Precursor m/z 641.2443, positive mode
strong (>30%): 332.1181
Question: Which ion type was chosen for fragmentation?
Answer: [2M+Na]+
Question: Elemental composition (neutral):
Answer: C18H16FN3O
Question: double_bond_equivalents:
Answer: 12
Question: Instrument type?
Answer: Bruker timsTOF Pro 2
Question: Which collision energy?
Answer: 40 eV
Question: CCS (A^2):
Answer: 238.7
